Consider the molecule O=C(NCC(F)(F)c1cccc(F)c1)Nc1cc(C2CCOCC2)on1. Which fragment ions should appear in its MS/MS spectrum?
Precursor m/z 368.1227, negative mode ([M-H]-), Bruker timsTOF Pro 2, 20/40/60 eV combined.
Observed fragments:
130.042 <3> / 131.049 <24> / 134.041 <5> / 154.047 <100> / 167.082 <6> / 348.116 <71> / 368.117 <5>
